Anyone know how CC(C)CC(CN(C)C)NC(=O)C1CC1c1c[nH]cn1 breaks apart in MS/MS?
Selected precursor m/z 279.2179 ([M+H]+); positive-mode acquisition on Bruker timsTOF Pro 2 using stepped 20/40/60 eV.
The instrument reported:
80.051 : 60 <C5H6N+>, 107.062 : 60 <C6H7N2+>, 134.073 : 21 <C7H8N3+>, 135.056 : 59 <C7H7N2O+>, 154.123 : 23 <C9H16NO+>, 234.160 : 100 <C13H20N3O+>, 279.215 : 35
